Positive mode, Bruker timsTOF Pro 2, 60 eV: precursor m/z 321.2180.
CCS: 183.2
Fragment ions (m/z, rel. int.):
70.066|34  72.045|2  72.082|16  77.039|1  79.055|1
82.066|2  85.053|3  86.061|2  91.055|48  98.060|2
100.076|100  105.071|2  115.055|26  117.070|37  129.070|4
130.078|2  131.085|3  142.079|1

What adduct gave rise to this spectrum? [M+H]+. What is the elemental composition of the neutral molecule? C18H28N2O3. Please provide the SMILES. CC(O)C(C)(CNC(=O)C1CN(C)CCO1)Cc1ccccc1. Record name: N-(2-benzyl-3-hydroxy-2-methylbutyl)-4-methylmorpholine-2-carboxamide.
